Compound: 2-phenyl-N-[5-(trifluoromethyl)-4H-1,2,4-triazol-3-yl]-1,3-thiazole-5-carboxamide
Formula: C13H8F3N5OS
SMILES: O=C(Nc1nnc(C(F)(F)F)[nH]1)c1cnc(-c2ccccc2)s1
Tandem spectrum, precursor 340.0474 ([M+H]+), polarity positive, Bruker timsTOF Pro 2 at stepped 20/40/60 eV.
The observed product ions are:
104.0498  5, 121.0108  3, 159.0117  11 <C4HF2N4O+>, 160.0215  5 <C9H6NS+>, 162.0377  100 <C9H8NS+>
164.0342  6, 179.0181  6 <C4H2F3N4O+>, 237.0057  9, 340.0476  67 <C13H9F3N5OS+>
